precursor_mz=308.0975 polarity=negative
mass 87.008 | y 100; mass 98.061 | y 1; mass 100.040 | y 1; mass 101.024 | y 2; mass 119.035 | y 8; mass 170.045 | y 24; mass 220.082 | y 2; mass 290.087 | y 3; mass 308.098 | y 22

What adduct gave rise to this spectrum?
[M-H]-
Possible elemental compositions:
C8H19N7O2S2 (+2.0 ppm), C11H19NO9 (-3.9 ppm), C14H22Cl2FNO (-4.8 ppm); 21 CHNOPSFCl formulas within 5 ppm
Formula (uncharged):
C11H19NO9
Natural-product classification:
Carbohydrates > Aminosugars and aminoglycosides > Aminosugars
Candidate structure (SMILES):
CC(=O)NC1C(O)CC(O)(C(=O)O)OC1C(O)C(O)CO
Name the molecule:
N-acetylneuraminic acid
Family-level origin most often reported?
Hominidae
Instrument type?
Orbitrap ID-X
Energy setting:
NCE 15
